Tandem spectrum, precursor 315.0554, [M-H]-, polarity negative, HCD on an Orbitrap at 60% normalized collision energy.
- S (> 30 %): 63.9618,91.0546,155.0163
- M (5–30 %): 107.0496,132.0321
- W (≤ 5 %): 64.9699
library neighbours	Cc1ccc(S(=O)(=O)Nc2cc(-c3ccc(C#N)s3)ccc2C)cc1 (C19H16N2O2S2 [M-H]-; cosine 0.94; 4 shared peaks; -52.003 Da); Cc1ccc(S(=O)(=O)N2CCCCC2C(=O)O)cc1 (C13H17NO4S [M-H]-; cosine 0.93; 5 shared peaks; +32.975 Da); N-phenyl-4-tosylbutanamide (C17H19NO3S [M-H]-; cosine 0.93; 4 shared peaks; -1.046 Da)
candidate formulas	C13H14ClFN2O4 (+0.2 ppm), C14H12N4O3S (-1.1 ppm), C14H18ClO4P (-1.4 ppm), C10H16F3N2O2PS (+1.4 ppm), C22H8N2O (-3.1 ppm); 37 CHNOPSFCl formulas within 5 ppm
formula	C14H12N4O3S
precursor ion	C14H11N4O3S-
rdbe	11
smiles	Cc1ccc(S(=O)(=O)Nn2nnc3ccccc3c2=O)cc1
